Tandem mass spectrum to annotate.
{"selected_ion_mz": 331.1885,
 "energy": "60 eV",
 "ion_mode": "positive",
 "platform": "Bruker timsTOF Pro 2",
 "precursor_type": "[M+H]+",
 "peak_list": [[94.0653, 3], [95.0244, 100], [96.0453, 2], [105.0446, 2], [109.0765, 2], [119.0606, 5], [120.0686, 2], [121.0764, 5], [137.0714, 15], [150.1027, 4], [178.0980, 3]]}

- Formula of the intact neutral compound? C16H22N6O2
- Proposed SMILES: CCCn1cc(C(=O)NC2CC(=O)N(C)C2c2ccnn2C)cn1
- Chemical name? N-[(2R,3R)-1-methyl-2-(1-methyl-1H-pyrazol-5-yl)-5-oxopyrrolidin-3-yl]-1-propyl-1H-pyrazole-4-carboxamide
